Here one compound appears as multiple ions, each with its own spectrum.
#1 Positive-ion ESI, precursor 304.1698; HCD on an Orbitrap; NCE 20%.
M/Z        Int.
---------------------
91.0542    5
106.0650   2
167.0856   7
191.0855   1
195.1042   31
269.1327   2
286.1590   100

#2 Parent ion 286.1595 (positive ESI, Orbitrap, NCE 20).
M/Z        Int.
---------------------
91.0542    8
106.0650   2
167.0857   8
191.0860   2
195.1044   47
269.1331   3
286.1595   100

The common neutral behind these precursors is 303.1625 from 304.1698 as [M+H]+, 303.1628 from 286.1595 as [M+H-H2O]+.
Question: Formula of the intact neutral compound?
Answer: C21H21NO
Question: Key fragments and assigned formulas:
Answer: from the [M+H-H2O]+ precursor, 269.1331 C21H17+, 195.1044 C14H13N+, 167.0857 C13H11+, 91.0542 C7H7+
Question: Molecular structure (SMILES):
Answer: NC(Cc1ccccc1)C(O)(c1ccccc1)c1ccccc1
